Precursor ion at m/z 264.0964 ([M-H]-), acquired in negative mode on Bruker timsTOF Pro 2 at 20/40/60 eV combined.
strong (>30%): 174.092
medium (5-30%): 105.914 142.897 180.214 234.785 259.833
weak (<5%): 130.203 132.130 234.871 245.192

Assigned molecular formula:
C10H14F3N3O2
Key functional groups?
amide, urea, trifluoromethyl
Putative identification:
1-(carbamoylamino)-N-[3-(trifluoromethyl)cyclobutyl]cyclopropane-1-carboxamide
Which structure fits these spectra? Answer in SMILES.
NC(=O)NC1(C(=O)NC2CC(C(F)(F)F)C2)CC1
